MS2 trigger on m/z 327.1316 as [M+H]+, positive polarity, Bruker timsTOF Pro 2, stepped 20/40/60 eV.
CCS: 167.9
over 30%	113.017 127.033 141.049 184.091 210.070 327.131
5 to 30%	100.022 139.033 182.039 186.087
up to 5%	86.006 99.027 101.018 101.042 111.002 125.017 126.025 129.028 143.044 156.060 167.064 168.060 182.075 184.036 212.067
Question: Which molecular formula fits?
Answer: C14H22N4OS2
Question: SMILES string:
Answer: O=C(NCC1CCSC1)N1CCCN(c2nccs2)CC1
